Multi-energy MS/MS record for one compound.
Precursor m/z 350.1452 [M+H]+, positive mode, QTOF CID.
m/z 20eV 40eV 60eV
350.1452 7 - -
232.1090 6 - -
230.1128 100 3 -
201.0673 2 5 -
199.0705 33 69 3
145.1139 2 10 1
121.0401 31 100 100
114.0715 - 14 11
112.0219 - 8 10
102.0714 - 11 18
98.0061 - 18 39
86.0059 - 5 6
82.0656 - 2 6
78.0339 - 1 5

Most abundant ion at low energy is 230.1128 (C10H17FN3S+); at high energy it is 121.0401 (C6H5N2O+).
{"fragments": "230.1128 C10H17FN3S+, 199.0705 C9H12FN2S+, 121.0401 C6H5N2O+, 114.0715 C6H9FN+, 112.0219 C5H6NS+, 102.0714 C5H9FN+, 98.0061 C4H4NS+", "formula": "C16H20FN5OS", "smiles": "c1(NC(=O)N(C)CC2CC(F)CN2Cc2nccs2)cccnc1"}
